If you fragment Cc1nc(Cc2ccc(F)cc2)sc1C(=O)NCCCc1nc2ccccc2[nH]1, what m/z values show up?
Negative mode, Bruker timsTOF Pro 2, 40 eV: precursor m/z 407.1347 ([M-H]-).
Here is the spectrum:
206.044=100%
200.084=3%
157.077=5%
134.042=25%
70.998=11%
70.995=11%
Ion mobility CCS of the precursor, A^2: 210.9
